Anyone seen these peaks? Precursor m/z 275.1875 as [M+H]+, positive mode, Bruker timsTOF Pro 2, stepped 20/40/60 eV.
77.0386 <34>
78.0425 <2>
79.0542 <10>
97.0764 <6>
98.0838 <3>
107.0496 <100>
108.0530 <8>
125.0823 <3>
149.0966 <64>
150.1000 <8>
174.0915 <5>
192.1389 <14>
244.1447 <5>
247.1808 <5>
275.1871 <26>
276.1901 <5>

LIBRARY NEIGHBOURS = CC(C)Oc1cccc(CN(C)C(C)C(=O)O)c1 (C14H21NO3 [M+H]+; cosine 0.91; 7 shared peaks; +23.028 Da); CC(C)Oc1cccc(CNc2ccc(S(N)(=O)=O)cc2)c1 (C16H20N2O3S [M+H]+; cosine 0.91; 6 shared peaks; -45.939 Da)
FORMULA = C15H22N4O
GROUPS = tertiary amine, benzene ring
SMILES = CC(C)Oc1cccc(CN(C)Cc2cn(C)nn2)c1
